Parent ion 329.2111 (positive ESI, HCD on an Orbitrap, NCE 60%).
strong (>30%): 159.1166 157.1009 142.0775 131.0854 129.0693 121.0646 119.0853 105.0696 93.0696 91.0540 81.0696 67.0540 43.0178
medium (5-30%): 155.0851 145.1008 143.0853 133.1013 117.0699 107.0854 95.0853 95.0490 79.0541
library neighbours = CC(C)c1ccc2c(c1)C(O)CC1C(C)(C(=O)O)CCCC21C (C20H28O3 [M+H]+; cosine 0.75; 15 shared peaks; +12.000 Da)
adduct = [M+H-H2O]+
formula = C21H30O4
class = Steroids and steroid derivatives / Oxosteroids
smiles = CC(=O)C1=CCC2C3CC=C4CC(O)CC(O)C4(C)C3C(O)CC12C
